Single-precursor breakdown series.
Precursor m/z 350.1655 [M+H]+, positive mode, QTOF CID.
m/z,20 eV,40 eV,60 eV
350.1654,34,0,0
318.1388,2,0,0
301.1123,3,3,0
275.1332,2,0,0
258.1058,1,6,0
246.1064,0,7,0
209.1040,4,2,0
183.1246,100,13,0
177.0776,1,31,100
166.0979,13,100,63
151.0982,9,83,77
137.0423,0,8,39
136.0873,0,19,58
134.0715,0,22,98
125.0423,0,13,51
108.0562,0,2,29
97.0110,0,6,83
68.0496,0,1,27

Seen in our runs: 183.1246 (C8H15N4O+) tops the low-energy scan, 177.0776 (C8H9N4O+) tops the high-energy scan.
Fragments: 183.1246 C8H15N4O+, 177.0776 C8H9N4O+, 166.0979 C8H12N3O+, 151.0982 C7H11N4+, 136.0873 C7H10N3+, 134.0715 C7H8N3+, 125.0423 C7H9S+, 108.0562 C5H6N3+
Formula: C16H23N5O2S
Smiles: COCc1nc2n(n1)CCCC2NC(=O)NCC(C)c1cccs1
Name: 3-[2-(methoxymethyl)-5H,6H,7H,8H-[1,2,4]triazolo[1,5-a]pyridin-8-yl]-1-[2-(thiophen-2-yl)propyl]urea
